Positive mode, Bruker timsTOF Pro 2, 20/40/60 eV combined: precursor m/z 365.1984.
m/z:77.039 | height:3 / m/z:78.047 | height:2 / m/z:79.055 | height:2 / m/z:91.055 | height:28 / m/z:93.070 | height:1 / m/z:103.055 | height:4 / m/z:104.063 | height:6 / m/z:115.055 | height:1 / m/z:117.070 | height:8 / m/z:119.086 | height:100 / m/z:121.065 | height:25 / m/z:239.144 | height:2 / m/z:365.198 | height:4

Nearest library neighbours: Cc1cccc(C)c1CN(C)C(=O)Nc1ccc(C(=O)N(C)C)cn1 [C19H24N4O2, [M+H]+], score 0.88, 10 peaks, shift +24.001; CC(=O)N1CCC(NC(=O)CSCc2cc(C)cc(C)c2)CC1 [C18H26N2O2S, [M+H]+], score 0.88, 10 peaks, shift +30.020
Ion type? [M+H]+
What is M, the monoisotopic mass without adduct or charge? 364.1899
Which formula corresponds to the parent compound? C21H24N4O2
Exercise: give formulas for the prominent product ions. 121.065 C8H9O+; 119.086 C9H11+; 117.070 C9H9+; 104.063 C8H8+; 103.055 C8H7+; 91.055 C7H7+; 77.039 C6H5+
Characteristic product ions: 91.055 = benzyl/tropylium, 77.039 = phenyl
Deduced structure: CCc1ccc(Cn2nnc(C(=O)NCc3cccc(OC)c3)c2C)cc1
